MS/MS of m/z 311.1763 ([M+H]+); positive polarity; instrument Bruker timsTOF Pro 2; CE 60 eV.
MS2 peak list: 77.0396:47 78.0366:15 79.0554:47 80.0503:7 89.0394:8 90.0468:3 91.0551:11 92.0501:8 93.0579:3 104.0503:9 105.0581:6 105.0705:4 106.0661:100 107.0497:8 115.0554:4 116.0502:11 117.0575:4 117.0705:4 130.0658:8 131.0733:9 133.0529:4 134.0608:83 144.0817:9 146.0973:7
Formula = C19H22N2O2
Smiles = Cc1ccccc1C1CN(Cc2cccc(C(N)=O)c2)CCO1
